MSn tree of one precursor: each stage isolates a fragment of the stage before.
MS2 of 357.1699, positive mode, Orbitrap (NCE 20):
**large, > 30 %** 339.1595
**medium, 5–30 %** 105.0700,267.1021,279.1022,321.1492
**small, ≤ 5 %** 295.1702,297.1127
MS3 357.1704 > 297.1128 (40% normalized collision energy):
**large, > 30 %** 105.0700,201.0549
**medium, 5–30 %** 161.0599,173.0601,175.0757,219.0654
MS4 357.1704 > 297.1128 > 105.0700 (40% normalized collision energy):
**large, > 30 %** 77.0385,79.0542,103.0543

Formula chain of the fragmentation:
C21H25O5+ -(C3H8O)-> C18H17O4+ -(C10H8O4)-> C8H9+
ADDUCT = [M+H]+
FORMULA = C21H24O5
CLASS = Phenylpropanoids and polyketides / Stilbenes
SMILES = C1(C(C)(C)O)Cc2c(OC)cc(CCc3ccccc3)c(C(=O)O)c2O1
